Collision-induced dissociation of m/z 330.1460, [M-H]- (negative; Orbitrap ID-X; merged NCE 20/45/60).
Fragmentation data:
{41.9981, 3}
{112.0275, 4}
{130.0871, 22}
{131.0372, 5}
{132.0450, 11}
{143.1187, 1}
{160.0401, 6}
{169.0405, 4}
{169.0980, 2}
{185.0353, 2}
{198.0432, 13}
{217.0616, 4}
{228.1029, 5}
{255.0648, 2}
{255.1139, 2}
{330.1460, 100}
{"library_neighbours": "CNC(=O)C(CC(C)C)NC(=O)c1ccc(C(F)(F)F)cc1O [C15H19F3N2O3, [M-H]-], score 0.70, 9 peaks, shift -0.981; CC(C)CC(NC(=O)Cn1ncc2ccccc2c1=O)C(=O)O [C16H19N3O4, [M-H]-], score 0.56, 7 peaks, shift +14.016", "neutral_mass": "331.1532", "candidate_formulas": "C17H21N3O4 (+0.2 ppm), C11H27Cl2N5O2 (-2.7 ppm), C13H28F2NO2PS (-4.1 ppm); 23 CHNOPSFCl formulas within 5 ppm", "formula": "C17H21N3O4", "smiles": "CNC(=O)C(CC(C)C)NC(=O)c1ccc(-c2ccco2)[nH]c1=O"}
